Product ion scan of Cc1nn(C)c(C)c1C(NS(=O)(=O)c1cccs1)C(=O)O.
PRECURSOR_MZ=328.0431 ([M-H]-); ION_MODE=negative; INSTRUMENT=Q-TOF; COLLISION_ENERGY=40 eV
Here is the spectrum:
77.9655:4 82.9963:100 146.9584:18 161.9690:25
CCS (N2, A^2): 168.3
